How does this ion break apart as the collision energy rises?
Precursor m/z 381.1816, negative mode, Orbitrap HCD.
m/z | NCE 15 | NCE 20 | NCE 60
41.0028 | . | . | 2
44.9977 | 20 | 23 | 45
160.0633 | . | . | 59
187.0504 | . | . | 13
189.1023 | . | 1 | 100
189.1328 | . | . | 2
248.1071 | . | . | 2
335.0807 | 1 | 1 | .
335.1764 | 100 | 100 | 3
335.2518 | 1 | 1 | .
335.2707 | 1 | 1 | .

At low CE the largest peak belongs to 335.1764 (C21H23N2O2-); by high CE, 189.1023 (C11H13N2O-) is largest.
Adduct: [M+HCOO]-
Formula: C21H24N2O2
Smiles: CCN1C(=O)CCc2cc(NC(=O)CCCc3ccccc3)ccc21
